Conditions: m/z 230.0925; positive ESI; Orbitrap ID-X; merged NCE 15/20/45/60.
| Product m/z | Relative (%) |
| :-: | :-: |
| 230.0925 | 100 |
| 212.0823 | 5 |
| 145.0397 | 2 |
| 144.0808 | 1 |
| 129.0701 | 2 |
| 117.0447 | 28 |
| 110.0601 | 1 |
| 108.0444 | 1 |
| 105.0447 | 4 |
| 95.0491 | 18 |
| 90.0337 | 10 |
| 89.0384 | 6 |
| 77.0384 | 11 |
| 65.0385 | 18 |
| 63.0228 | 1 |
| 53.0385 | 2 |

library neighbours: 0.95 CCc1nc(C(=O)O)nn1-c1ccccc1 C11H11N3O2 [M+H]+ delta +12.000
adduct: [M+H]+
candidate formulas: C12H11N3O2 (+0.4 ppm), C9H15ClF3N (+3.1 ppm), C7H14F3N3S (-3.6 ppm), C6H17Cl2N5 (-3.8 ppm), C9H12FN3O3 (-4.6 ppm); 6 CHNOPSFCl formulas within 5 ppm
formula: C12H11N3O2
precursor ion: C12H12N3O2+
fragments: 212.0823 C12H10N3O+; 77.0384 C6H5+
smiles: O=C(O)c1nc(C2CC2)n(-c2ccccc2)n1
